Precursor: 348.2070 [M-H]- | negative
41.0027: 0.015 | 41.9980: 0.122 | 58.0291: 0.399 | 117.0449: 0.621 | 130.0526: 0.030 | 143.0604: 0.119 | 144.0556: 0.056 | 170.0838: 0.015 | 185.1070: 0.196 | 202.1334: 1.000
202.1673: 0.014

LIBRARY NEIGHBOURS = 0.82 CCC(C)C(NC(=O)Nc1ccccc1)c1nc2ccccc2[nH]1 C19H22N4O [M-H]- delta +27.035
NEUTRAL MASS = 349.2154
CANDIDATE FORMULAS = C16H32ClN3O3 (+3.0 ppm), C22H27N3O (-3.3 ppm), C15H32N3O4P (+3.5 ppm); 10 CHNOPSFCl formulas within 5 ppm
FORMULA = C22H27N3O
SMILES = CC(C)CC(NC(=O)CCCc1ccccc1)c1nc2ccccc2[nH]1
INSTRUMENT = Orbitrap ID-X
COLLISION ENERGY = 60% (normalized)
